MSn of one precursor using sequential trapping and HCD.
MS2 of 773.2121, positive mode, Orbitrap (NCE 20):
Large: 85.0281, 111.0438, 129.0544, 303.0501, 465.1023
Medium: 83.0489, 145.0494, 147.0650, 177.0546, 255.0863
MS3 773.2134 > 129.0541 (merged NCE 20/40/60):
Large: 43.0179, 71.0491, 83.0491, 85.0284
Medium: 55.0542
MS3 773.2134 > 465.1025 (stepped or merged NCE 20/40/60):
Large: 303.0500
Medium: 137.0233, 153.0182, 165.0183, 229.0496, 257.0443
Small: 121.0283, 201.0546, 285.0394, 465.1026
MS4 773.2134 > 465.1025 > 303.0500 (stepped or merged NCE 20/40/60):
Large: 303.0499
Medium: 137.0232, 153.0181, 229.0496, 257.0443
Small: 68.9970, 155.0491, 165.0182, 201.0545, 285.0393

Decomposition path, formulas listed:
C33H41O21+ -(C27H32O18)-> C6H9O3+
C33H41O21+ -(C12H20O9)-> C21H21O12+ -(C6H10O5)-> C15H11O7+
ADDUCT	[M+H]+
FORMULA	C33H40O21
SMILES	CC1OC(Oc2c(-c3ccc(O)c(O)c3)oc3cc(OC4OC(CO)C(O)C(O)C4O)cc(O)c3c2=O)C(O)C(O)C1OC1OC(CO)C(O)C(O)C1O
